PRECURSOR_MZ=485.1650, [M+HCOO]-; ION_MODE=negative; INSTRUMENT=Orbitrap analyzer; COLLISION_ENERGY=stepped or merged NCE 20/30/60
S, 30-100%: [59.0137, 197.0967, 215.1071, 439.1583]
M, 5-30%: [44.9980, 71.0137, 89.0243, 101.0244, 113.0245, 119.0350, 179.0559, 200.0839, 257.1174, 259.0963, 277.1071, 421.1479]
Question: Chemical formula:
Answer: C21H28O10
Question: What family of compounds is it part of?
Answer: Organooxygen compounds / Carbohydrates and carbohydrate conjugates
Question: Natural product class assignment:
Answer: Terpenoids; Sesquiterpenoids; Guaiane sesquiterpenoids
Question: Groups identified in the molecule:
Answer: lactone; ketone; alcohol; glycoside
Question: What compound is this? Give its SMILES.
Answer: CC1=C2C(=O)C=C(COC3OC(CO)C(O)C(O)C3O)C2C2OC(=O)C(C)C2C(O)C1
Question: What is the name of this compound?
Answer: Cichorioside B
Question: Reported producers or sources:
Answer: Cichorium intybus, Cichorium endivia and others
